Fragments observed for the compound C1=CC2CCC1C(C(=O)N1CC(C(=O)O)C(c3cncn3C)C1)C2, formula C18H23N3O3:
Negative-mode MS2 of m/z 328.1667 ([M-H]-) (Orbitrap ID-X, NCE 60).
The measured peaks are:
	150.0918:100% = C9H12NO-
	121.0766:83% = C7H9N2-
	81.0453:63% = C4H5N2-
	106.0532:37% = C6H6N2-
	80.0375:32% = C4H4N2-
	41.9981:31% = CNO-
	119.0610:15% = C7H7N2-
	67.0297:8% = C3H3N2-
	105.0454:6% = C6H5N2-
	70.0294:4% = C3H4NO-
	194.0926:3% = C9H12N3O2-
